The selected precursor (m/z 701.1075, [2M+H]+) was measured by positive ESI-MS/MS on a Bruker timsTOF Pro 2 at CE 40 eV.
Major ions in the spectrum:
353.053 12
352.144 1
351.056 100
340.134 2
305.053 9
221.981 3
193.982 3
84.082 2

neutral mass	350.0492
formula	C16H15ClN2O3S
smiles	CC1(C(=O)O)CCN(C(=O)c2csc(-c3cccc(Cl)c3)n2)C1
name	1-[2-(3-chlorophenyl)-1,3-thiazole-4-carbonyl]-3-methylpyrrolidine-3-carboxylic acid
